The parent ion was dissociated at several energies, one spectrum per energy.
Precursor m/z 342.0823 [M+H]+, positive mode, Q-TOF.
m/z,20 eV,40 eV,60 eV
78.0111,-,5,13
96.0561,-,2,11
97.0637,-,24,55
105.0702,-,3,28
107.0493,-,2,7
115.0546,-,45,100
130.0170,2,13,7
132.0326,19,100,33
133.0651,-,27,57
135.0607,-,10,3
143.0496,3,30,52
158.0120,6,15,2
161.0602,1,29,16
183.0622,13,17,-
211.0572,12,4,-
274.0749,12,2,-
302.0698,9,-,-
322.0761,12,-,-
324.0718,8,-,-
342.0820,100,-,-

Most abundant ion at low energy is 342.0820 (C15H15ClF2N3O2+); at high energy it is 115.0546 (C9H7+).
FRAGMENTS	322.0761 C15H14ClFN3O2+, 211.0572 C11H9F2O2+, 183.0622 C10H9F2O+, 161.0602 C10H9O2+, 158.0120 C5H5ClN3O+, 143.0496 C10H7O+, 133.0651 C9H9O+, 132.0326 C4H7ClN3+
FORMULA	C15H14ClF2N3O2
SMILES	c1cc(C2CC2C(=O)Nc2nn(C)cc2Cl)ccc1OC(F)F
